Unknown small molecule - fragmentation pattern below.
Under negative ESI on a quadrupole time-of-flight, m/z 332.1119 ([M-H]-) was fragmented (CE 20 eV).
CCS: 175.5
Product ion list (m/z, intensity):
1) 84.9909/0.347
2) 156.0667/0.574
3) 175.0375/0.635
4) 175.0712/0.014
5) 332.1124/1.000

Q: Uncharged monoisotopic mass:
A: 333.1188
Q: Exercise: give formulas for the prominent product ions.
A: 175.0375 C8H6F3O-, 156.0667 C7H10NO3-, 84.9909 CF3O-
Q: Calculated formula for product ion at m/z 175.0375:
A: C8H6F3O-
Q: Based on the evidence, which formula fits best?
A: C15H18F3NO4
Q: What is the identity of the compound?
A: N-[(4-hydroxyoxan-4-yl)methyl]-2-[4-(trifluoromethoxy)phenyl]acetamide
Q: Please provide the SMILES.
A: O=C(Cc1ccc(OC(F)(F)F)cc1)NCC1(O)CCOCC1
